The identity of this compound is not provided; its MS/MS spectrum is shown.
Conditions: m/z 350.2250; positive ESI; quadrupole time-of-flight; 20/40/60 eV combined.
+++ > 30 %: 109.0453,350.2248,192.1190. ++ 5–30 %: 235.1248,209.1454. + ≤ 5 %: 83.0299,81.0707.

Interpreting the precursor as [M+H]+ gives M = 350.2250 - 1.0073, i.e. 349.2177 Da.
How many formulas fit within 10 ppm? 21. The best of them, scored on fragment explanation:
C19H28FN3O2 +3.3 ppm, 99%
C12H25F2N9O +7.8 ppm, 75%
C24H28FN -8.2 ppm, 78%
Peak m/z 235.1248 is consistent with C13H16FN2O+, a subformula of C19H28FN3O2 but not of C24H28FN.
Assigned: C19H28FN3O2; ppm error +3.3; rings + double bonds 7.
Which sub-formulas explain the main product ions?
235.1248 C13H16FN2O+, loss of C6H13NO
209.1454 C12H18FN2+, loss of C7H11NO2
192.1190 C12H15FN+, loss of C7H14N2O2
109.0453 C7H6F+, loss of C12H23N3O2; fluorobenzyl
Cleaved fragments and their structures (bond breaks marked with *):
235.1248 *C(=O)NC1CCN(Cc2ccccc2F)CC1
209.1454 *NC1CCN(Cc2ccccc2F)CC1
192.1190 *C1CCN(Cc2ccccc2F)CC1
109.0453 *Cc1ccccc1F
We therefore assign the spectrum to O=C(NC1CCC(O)CC1)NC1CCN(Cc2ccccc2F)CC1, a compound of formula C19H28FN3O2.
